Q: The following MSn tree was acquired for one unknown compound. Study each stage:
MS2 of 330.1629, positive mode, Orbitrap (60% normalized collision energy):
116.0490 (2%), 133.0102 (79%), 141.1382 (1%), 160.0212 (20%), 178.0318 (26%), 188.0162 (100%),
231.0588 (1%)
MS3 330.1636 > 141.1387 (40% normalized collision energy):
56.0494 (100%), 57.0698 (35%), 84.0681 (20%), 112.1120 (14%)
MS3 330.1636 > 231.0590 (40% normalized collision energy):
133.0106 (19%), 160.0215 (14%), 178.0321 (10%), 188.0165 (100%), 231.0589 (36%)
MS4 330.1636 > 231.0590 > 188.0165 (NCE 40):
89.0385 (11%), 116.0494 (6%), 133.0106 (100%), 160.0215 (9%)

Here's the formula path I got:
C18H24N3OS+ -(C10H7NOS)-> C8H17N2+
C18H24N3OS+ -(C6H13N)-> C12H11N2OS+ -(C2H5N)-> C10H6NOS+
ADDUCT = [M+H]+
FORMULA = C18H23N3OS
SMILES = CC(C)CN1CCN(C(=O)c2ccc(-c3cccs3)nc2)CC1
NAME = 1-(2-METHYLPROPYL)-4-[6-(THIOPHEN-2-YL)PYRIDINE-3-CARBONYL]PIPERAZINE
